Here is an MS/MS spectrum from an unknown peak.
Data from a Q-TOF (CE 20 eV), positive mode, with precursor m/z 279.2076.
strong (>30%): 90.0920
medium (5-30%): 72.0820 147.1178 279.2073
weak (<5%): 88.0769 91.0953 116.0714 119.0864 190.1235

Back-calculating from [M+H]+, 279.2076 - 1.0073 yields a neutral mass of 278.2003 Da.
Searched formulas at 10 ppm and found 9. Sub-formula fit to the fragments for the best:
C13H27FN2O3 -0.9 ppm, 84%
C16H26N2O2 +3.2 ppm, 98%
C11H27ClN6 +6.3 ppm, 6%
C9H23FN8O +8.8 ppm, 93%
C13H30N2O2S -8.9 ppm, 84%
m/z 116.0714 fits C5H10NO2+ from C16H26N2O2 but has no sub-formula in C9H23FN8O.
Fragment-based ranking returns C16H26N2O2; error = +3.2 ppm, RDBE = 5.
Top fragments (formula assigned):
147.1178 C11H15+, loss of C5H12N2O2
119.0864 C9H11+, loss of C7H16N2O2
90.0920 C4H12NO+, loss of C12H15NO
72.0820 C4H10N+, loss of C12H17NO2
Cleavage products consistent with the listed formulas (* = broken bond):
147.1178 *C(C)Cc1ccc(C)cc1C
119.0864 *Cc1ccc(C)cc1C
90.0920 *N(CC)CCO
72.0820 *CCN(*)CC
With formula C16H26N2O2, the structure that explains the spectrum is CCN(CCO)C(=O)NC(C)Cc1ccc(C)cc1C.
